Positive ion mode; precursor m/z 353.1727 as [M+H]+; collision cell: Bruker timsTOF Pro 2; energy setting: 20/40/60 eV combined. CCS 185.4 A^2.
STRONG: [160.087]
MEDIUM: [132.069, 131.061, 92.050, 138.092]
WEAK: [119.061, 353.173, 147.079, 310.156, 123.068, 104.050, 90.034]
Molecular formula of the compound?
C18H20N6O2
Predicted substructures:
amide, methoxy, aniline nitrogen, benzene ring
What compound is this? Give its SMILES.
COc1ccc(C)cc1NC(=O)CNc1cccc(-n2nnnc2C)c1
